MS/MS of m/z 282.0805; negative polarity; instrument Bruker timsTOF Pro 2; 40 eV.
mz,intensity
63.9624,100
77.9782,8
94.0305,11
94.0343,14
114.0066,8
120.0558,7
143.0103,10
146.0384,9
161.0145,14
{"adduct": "[M-H]-", "formula": "C13H17NO4S", "smiles": "COc1cccc(CS(=O)(=O)CC(=O)NC2CC2)c1", "name": "N-cyclopropyl-2-[(3-methoxyphenyl)methanesulfonyl]acetamide"}
